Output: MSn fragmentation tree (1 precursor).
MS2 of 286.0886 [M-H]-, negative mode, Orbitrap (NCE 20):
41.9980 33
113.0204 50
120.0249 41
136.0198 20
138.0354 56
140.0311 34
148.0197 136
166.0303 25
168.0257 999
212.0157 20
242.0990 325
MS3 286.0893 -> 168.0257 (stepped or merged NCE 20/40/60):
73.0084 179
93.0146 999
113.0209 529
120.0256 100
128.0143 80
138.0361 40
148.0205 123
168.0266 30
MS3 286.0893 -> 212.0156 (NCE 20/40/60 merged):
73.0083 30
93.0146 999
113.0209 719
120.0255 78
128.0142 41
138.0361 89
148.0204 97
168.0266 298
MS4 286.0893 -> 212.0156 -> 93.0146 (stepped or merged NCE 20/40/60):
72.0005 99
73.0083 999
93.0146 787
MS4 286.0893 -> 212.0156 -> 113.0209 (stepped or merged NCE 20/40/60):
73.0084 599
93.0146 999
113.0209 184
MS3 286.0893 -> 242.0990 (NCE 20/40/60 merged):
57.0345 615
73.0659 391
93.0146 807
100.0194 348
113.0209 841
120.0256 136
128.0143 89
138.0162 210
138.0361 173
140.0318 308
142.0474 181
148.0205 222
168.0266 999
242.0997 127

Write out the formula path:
C13H14F2NO4- -(CO2)-> C12H14F2NO2-
FORMULA: C13H15F2NO4
SMILES: O=C(NC(C(=O)O)c1ccc(F)cc1F)OC(C)(C)C
